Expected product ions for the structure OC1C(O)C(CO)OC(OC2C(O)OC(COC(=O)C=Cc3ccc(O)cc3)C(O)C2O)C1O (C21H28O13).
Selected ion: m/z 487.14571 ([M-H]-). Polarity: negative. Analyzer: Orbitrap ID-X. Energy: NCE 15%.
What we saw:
strong (>30%): 113.02458 265.07086 325.09106
medium (5-30%): 161.04573 235.06059
weak (<5%): 71.01381 89.02442 143.03510 163.04040 205.05026 307.08093 487.14340
